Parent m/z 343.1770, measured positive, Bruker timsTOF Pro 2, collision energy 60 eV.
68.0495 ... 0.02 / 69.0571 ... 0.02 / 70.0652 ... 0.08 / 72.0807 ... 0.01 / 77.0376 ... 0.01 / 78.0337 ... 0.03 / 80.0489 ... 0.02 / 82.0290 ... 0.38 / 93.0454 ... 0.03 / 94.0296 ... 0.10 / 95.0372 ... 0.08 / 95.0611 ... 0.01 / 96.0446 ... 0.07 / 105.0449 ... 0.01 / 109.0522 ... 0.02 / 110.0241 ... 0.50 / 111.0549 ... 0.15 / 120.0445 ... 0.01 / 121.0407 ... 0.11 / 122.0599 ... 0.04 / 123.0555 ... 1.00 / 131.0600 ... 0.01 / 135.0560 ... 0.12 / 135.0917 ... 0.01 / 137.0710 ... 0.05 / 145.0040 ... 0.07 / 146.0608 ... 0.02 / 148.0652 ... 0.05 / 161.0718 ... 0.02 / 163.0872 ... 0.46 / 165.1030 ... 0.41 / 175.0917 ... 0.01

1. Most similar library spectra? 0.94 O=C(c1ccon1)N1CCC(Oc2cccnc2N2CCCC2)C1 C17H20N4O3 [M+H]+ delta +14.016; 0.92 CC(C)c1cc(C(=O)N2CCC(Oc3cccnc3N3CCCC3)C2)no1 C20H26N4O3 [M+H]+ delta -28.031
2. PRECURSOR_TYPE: [M+H]+
3. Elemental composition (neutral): C18H22N4O3
4. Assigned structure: Cc1cc(C(=O)N2CCC(Oc3cccnc3N3CCCC3)C2)no1
5. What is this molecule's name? 3-{[1-(5-methyl-1,2-oxazole-3-carbonyl)pyrrolidin-3-yl]oxy}-2-(pyrrolidin-1-yl)pyridine
